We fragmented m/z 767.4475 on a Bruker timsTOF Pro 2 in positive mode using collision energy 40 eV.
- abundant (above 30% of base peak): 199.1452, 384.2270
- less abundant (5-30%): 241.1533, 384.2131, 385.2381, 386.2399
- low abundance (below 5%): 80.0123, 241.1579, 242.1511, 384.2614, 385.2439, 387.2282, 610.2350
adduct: [2M+H]+
formula: C22H29N3O3
fragments: 384.2270 C22H30N3O3+, 241.1533 C12H21N2O3+, 199.1452 C10H19N2O2+
smiles: Cc1ccc2[nH]cc(CCC(=O)N3CC(C)C(C(=O)N4CCOCC4)C3)c2c1
